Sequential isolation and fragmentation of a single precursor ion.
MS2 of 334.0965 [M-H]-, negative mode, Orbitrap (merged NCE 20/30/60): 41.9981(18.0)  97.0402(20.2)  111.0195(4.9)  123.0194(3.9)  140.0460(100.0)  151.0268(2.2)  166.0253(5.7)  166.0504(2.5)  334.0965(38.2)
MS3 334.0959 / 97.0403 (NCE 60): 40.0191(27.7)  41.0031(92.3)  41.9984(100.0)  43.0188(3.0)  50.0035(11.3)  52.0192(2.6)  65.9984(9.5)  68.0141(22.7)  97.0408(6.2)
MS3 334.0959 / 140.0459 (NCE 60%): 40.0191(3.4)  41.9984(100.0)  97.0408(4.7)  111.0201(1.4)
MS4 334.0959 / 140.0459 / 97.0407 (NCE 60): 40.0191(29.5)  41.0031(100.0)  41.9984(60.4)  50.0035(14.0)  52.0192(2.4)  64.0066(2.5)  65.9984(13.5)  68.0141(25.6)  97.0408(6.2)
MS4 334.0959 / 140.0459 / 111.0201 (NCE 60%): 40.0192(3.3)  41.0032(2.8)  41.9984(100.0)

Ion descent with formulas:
C16H17ClN3O3-, minus C12H12ClNO2 gives C4H5N2O-
C16H17ClN3O3-, minus C11H11ClO gives C5H6N3O2-, minus CHNO gives C4H5N2O-
C16H17ClN3O3-, minus C11H11ClO gives C5H6N3O2-, minus CH3N gives C4H3N2O2-
Formula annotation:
C16H18ClN3O3
Structure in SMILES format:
CCCC(C(=O)NCc1cc(=O)[nH]c(=O)[nH]1)c1ccc(Cl)cc1
